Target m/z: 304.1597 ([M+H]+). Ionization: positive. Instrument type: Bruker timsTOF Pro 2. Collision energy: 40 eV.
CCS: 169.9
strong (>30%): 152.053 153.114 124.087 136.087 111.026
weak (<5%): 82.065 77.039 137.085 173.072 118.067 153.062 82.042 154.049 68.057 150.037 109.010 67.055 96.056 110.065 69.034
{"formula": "C15H21N5S", "smiles": "Cc1nc2c(s1)C(NCc1nnc3n1CCCC3)CCC2"}
